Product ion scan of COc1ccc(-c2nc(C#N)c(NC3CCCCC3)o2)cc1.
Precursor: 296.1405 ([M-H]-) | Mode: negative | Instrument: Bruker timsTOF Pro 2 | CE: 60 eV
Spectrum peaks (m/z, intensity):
146.024 100
118.028 18
213.052 10 C11H7N3O2-
106.003 10 C4N3O-
198.028 2 C10H4N3O2-
CCS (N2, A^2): 180.1
